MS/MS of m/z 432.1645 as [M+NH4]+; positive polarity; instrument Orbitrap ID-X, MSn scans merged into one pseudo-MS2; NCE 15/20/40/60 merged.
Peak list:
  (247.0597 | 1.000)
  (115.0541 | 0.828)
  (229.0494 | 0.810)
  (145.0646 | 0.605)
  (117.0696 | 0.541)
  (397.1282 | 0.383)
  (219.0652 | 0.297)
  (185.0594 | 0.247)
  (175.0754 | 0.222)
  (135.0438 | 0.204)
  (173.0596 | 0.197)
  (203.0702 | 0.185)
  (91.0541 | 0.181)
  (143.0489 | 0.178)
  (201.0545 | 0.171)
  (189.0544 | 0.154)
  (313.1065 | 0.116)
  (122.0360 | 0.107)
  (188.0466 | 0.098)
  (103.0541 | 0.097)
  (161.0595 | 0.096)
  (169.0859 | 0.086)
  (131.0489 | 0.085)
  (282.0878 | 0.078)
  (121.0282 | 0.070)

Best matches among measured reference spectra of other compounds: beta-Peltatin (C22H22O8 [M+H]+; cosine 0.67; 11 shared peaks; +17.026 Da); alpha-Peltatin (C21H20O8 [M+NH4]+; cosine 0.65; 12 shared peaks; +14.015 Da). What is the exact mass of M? 414.1315. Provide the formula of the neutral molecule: C22H22O8. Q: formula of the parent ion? C22H26NO8+. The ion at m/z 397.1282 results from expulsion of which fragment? H5NO. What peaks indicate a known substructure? 91.0541 = benzyl/tropylium. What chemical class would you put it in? Lignan lactones / Podophyllotoxins. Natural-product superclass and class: Shikimates and Phenylpropanoids; Lignans. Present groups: lactone, alcohol, methoxy, benzene ring. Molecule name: podophyllotoxin. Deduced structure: COc1cc(C2c3cc4c(cc3C(O)C3COC(=O)C23)OCO4)cc(OC)c1OC. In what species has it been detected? Sinopodophyllum hexandrum, Podophyllum peltatum, Dysosma pleiantha and others.
